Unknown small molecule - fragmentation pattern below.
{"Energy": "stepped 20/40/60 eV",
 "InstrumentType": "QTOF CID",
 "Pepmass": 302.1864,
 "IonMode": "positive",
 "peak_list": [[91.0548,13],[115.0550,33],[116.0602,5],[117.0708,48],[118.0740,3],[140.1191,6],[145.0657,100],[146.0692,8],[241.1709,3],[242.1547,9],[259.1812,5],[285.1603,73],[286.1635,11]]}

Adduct [M+H]+ -> M = 302.1864 - 1.0073 = 301.1791 Da
Exam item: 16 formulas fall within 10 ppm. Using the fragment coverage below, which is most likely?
C8H25FN7O2P 0.0 ppm, 87%
C17H23N3O2 +0.3 ppm, 93%
C12H24ClN7 +3.2 ppm, 61%
C10H20FN9O +5.4 ppm, 49%
C13H19N9 +9.2 ppm, 58%
The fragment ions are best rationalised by C17H23N3O2 (delta +0.3 ppm, RDBE 8).
Diagnostic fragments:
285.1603 C17H21N2O2+, loss of ammonia (H3N)
145.0657 C10H9O+, loss of C7H15N3O
117.0708 C9H9+, loss of C8H15N3O2
115.0550 C9H7+, loss of C8H17N3O2
91.0548 C7H7+, loss of C10H17N3O2; benzyl/tropylium
Fragments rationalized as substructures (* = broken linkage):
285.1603 *C(=O)NCC1CCCCN1C(=O)c1cccc2c1CCC2
145.0657 *C(=O)c1cccc2c1CCC2
117.0708 *c1cccc2c1CCC2
115.0550 *c1cccc2c1CCC2
Identified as C1CCC(CNC(N)=O)N(C(=O)c2cccc3c2CCC3)C1 (molecular formula C17H23N3O2).
